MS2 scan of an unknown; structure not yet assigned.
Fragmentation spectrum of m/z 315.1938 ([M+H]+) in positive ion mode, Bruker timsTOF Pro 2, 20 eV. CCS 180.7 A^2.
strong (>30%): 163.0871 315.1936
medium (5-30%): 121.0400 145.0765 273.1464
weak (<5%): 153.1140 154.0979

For [M+H]+ the neutral molecule weighs 315.1938 - 1.0073 = 314.1865.
Neutral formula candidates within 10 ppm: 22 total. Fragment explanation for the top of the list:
C13H23FN6O2 -0.4 ppm, 76%
C14H27N4O2P -2.0 ppm, 93%
C16H22N6O +3.2 ppm, 100%
C13H26N6OS -7.5 ppm, 76%
Result: C16H22N6O explains the most MS/MS signal at +3.2 ppm, RDBE 9.
Taking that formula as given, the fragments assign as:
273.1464 C13H17N6O+, loss of propene (C3H6)
163.0871 C9H11N2O+, loss of C7H12N4
145.0765 C9H9N2+, loss of C7H14N4O
121.0400 C6H5N2O+, loss of C10H18N4
Solution: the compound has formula C16H22N6O and SMILES Cc1nc(C)n(C2CN(C(=O)c3cccnc3NC(C)C)C2)n1.
